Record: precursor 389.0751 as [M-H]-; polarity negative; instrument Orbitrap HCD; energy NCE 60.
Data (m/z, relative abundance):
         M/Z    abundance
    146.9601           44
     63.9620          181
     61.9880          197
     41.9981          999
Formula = C17H18N4O3S2
Smiles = O=S(=O)(NC1(c2nc(-c3cccnc3)no2)CCCCC1)c1cccs1
